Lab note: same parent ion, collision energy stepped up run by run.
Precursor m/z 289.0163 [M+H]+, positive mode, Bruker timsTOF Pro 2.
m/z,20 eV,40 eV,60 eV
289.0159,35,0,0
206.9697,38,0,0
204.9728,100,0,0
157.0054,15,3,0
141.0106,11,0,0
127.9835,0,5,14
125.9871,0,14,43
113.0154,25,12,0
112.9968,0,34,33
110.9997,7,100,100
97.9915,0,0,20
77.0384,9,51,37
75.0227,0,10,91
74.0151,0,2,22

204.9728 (C7H6ClO3S+) dominates at low energy and 110.9997 (C6H4Cl+) at high energy.
1. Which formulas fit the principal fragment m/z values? 204.9728 C7H6ClO3S+; 141.0106 C7H6ClO+; 113.0154 C6H6Cl+; 110.9997 C6H4Cl+; 77.0384 C6H5+; 75.0227 C6H3+; 74.0151 C6H2+
2. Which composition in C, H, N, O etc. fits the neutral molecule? C9H9ClN4O3S
3. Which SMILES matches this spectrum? O=S(=O)(Nc1nc[nH]n1)c1cc(Cl)ccc1OC
